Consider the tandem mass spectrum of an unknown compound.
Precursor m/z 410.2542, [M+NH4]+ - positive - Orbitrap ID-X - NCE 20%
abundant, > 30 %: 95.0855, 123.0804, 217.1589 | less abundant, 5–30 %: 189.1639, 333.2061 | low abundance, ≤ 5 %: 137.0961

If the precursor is [M+NH4]+, then M = 410.2542 - 18.0338 = 392.2204 Da.
There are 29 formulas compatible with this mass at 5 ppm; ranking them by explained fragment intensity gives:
C22H32O6 +1.2 ppm, 100%
C23H36OS2 -1.0 ppm, 86%
C23H28N4O2 -2.2 ppm, 86%
A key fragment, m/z 333.2061, matches C20H29O4+ derived from C22H32O6 and has no counterpart in C23H36OS2.
Since C22H32O6 explains more fragment intensity than any rival, it was chosen (+1.2 ppm, RDBE 7).
Main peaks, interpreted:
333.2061 C20H29O4+, loss of C2H7NO2
217.1589 C15H21O+, loss of C7H15NO5
189.1639 C14H21+, loss of C8H15NO6
123.0804 C8H11O+, loss of C14H25NO5
95.0855 C7H11+, loss of C15H25NO6
Structural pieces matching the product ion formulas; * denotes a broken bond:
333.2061 *C1(C)C(OC(=O)C2(C)OC2C)CCC2(C)CC(=O)C(=C(C)C)CC21
217.1589 *C1CCC2(C)CC(=O)C(=C(C)C)CC2C1(*)C
Solution: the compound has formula C22H32O6 and SMILES CC(=O)OC1(C)C(OC(=O)C2(C)OC2C)CCC2(C)CC(=O)C(=C(C)C)CC21.
